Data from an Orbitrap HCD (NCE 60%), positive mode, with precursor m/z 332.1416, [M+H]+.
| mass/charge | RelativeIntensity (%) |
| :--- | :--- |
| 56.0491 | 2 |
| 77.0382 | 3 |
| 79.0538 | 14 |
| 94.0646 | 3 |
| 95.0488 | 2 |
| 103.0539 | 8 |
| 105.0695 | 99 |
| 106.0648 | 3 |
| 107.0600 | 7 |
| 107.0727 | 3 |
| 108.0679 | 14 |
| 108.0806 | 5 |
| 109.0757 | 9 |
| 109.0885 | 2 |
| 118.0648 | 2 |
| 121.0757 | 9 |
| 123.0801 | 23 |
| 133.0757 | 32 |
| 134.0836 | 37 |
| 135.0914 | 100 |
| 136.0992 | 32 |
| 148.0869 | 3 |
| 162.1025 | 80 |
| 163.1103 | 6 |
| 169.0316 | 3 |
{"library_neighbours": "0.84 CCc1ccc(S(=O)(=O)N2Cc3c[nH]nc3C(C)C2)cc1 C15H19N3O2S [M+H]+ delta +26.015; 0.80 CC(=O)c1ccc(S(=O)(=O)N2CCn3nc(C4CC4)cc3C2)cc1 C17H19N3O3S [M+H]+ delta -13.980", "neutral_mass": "331.1354", "candidate_formulas": "C12H22ClN7S (-0.8 ppm), C14H25ClF3NS (-1.5 ppm), C9H20ClF2N7O2 (+2.5 ppm), C17H21N3O2S (-3.4 ppm), C13H17N9S (+4.7 ppm); 26 CHNOPSFCl formulas within 5 ppm", "formula": "C17H21N3O2S", "fragments": "162.1025 C9H12N3+; 136.0992 C8H12N2+; 135.0914 C8H11N2+; 134.0836 C8H10N2+; 105.0695 C8H9+", "smiles": "c1cc(C)cc(S(=O)(=O)N2CCn3nc4c(c3C2)CCC4)c1C"}
